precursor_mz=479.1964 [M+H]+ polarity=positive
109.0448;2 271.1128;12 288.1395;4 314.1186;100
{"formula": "C27H27FN2O5", "precursor_ion": "C27H28FN2O5+", "fragments": "314.1186 C18H17FNO3+; 288.1395 C17H19FNO2+; 271.1128 C17H16FO2+", "smiles": "COc1cc2c(cc1OC)C(c1ccc(F)cc1)N(C(=O)NC(Cc1ccccc1)C(=O)O)CC2", "instrument": "Orbitrap ID-X", "collision_energy": "NCE 20%"}
